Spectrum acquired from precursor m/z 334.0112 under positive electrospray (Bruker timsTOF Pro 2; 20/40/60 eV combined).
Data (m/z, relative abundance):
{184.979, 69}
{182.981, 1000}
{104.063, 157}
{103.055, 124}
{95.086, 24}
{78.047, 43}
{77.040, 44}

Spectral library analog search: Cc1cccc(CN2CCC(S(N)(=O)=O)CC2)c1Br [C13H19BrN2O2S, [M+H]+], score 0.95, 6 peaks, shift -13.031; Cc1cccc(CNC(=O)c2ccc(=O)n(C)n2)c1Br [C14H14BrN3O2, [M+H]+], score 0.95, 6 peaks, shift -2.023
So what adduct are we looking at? [M+H]+
Mass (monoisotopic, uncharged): 333.0034
Formula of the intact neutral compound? C12H16BrNO3S
If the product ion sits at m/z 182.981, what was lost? C4H9NO3S
List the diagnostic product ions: 77.040 = phenyl
Propose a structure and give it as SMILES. Cc1cccc(CNC(=O)C(C)S(C)(=O)=O)c1Br
